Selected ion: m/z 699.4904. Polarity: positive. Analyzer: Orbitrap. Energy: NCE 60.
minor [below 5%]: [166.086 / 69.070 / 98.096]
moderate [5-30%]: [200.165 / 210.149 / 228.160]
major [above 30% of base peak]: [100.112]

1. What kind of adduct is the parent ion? [M+NH4]+
2. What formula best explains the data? C36H63N3O9
3. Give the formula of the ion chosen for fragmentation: C36H67N4O9+
4. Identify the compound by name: Enniatin A
5. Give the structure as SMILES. CCC(C)C1C(=O)OC(C(C)C)C(=O)N(C)C(C(C)CC)C(=O)OC(C(C)C)C(=O)N(C)C(C(C)CC)C(=O)OC(C(C)C)C(=O)N1C
